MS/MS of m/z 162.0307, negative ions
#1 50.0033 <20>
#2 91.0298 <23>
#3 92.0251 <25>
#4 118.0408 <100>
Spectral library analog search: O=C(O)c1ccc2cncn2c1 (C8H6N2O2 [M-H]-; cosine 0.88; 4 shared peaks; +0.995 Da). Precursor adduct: [M-H]-. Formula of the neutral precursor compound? C7H5N3O2. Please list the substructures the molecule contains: carboxylic acid; pyrimidine. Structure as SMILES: O=C(O)c1ncnc2[nH]ccc12. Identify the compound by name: 7H-PYRROLO[2,3-D]PYRIMIDINE-4-CARBOXYLIC ACID. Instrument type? Orbitrap ID-X. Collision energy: NCE 60.
